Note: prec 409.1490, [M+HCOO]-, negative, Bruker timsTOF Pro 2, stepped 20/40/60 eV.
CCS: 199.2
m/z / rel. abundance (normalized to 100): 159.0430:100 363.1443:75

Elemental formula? C18H19F3N4O. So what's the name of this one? N-[1-(pyrimidin-2-yl)piperidin-4-yl]-2-[4-(trifluoromethyl)phenyl]acetamide. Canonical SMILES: O=C(Cc1ccc(C(F)(F)F)cc1)NC1CCN(c2ncccn2)CC1.
